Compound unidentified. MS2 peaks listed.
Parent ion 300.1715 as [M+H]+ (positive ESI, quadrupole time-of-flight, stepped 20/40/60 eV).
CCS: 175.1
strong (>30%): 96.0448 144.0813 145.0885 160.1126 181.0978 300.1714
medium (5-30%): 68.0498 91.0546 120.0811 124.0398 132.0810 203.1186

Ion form [M+H]+; neutral M computed as 300.1715 - 1.0073 = 299.1642.
Even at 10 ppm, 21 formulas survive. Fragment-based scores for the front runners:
C14H22FN3O3 -1.0 ppm, 85%
C17H21N3O2 +2.8 ppm, 100%
C14H25N3O2S -8.4 ppm, 85%
Formula C17H21N3O2 matches the most product ion signal (+2.8 ppm, 9 rings plus double bonds).
Reading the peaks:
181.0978 C9H13N2O2+, loss of C8H9N
160.1126 C11H14N+, loss of C6H8N2O2
145.0885 C10H11N+, loss of C7H11N2O2
144.0813 C10H10N+, loss of C7H12N2O2
96.0448 C5H6NO+, loss of C12H16N2O
Possible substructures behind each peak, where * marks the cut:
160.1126 *Cc1ccccc1N(C)CC(*)C
145.0885 *c1ccccc1N(C)CC(*)C
144.0813 *c1ccccc1N(C)CC(*)C
96.0448 *c1oc(C)nc1C
Best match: N1(C(=O)c2oc(C)nc2C)Cc2ccccc2N(C)CC1C [C17H21N3O2]
